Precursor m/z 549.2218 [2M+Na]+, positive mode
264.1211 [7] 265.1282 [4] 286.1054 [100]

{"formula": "C14H17NO4", "rdbe": "7", "instrument": "Bruker timsTOF Pro 2", "collision_energy": "20 eV", "ccs": "214.9"}
